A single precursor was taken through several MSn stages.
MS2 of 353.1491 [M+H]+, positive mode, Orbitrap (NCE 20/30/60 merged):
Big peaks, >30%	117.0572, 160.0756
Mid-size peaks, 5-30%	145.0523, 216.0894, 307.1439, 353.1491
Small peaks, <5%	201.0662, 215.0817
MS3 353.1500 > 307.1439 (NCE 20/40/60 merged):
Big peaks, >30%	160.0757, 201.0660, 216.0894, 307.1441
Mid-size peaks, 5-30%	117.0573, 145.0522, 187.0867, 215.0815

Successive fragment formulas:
C20H21N2O4+ -(CH2O2)-> C19H19N2O2+
formula	C20H20N2O4
class	Amino acids, peptides, and analogues
smiles	COc1ccc2c(ccn2CC(=O)NC(Cc2ccccc2)C(=O)O)c1
name	(2S)-2-))2-(5-methoxyindol-1-yl)acetyl(amino(-3-phenylpropanoic acid
